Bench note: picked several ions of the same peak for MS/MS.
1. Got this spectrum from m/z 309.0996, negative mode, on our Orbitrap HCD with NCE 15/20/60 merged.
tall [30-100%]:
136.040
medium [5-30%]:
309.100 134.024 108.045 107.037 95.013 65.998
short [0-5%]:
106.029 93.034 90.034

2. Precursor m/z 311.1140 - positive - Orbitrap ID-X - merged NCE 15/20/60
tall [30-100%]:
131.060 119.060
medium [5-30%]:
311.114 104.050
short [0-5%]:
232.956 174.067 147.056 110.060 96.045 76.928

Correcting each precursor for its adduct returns 310.1069 from 309.0996 as [M-H]-, 310.1067 from 311.1140 as [M+H]+.
Q: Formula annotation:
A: C16H14N4O3
Q: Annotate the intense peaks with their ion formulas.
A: from the [M+H]+ precursor, 131.060 C8H7N2+, 119.060 C7H7N2+, 104.050 C7H6N+
Q: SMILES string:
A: O=C(NCc1cnn2ccccc12)Nc1ccc2c(c1)OCO2
